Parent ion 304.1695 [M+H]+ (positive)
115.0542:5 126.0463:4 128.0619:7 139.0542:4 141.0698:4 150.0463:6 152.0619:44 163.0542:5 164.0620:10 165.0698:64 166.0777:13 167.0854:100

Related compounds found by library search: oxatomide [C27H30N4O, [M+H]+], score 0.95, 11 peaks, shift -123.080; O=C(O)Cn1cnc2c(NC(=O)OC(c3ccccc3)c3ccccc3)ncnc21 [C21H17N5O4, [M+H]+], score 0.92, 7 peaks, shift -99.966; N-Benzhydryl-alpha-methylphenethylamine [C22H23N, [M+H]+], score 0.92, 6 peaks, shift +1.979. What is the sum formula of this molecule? C21H21NO. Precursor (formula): C21H22NO+. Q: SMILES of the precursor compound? COc1ccccc1CNC(c1ccccc1)c1ccccc1. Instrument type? Orbitrap ID-X, MSn scans merged into one pseudo-MS2. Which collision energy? merged NCE 15/20/40/60.
